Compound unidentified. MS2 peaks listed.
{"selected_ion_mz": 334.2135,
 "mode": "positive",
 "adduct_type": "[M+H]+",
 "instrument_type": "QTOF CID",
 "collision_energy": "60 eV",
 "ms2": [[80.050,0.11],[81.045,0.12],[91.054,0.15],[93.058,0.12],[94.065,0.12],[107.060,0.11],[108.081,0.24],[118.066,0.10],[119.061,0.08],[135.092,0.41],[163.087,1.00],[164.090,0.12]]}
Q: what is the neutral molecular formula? C18H27N3O3
Inferred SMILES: O=C(c1n[nH]c2c1CCCCC2)N1CCOC(COCC2CC2)C1
